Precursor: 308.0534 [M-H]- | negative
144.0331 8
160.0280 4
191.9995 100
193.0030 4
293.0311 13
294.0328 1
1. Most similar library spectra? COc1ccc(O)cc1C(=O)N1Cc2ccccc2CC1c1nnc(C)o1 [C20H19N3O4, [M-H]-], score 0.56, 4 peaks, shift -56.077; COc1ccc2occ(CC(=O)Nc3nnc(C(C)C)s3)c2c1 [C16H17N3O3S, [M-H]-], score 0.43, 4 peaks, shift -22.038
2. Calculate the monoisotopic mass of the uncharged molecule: 309.0606
3. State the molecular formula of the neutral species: C13H15N3O2S2
4. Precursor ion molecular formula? C13H14N3O2S2-
5. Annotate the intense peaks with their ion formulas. 293.0311 C12H11N3O2S2-
6. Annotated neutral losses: CH3 (a methyl radical) to 293.0311
7. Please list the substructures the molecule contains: amide, benzene ring
8. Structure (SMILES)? CC(C)c1nsc(NC(=O)c2ccc(S(C)=O)cc2)n1
9. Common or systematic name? 4-methanesulfinyl-N-[3-(propan-2-yl)-1,2,4-thiadiazol-5-yl]benzamide
10. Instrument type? Bruker timsTOF Pro 2
11. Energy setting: 40 eV
12. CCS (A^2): 177.2
